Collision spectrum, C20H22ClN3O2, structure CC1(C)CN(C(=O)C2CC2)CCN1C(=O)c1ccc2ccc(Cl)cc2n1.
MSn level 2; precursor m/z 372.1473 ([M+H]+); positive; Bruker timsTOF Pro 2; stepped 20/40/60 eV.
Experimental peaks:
233.049 / 100 (C12H10ClN2O+); 372.149 / 82 (C20H23ClN3O2+); 162.011 / 62 (C9H5ClN+); 304.122 / 54 (C16H19ClN3O+); 286.112 / 52 (C16H17ClN3+); 189.022 / 30 (C10H6ClN2+); 166.124 / 22 (C10H16NO+); 98.097 / 4 (C6H12N+).
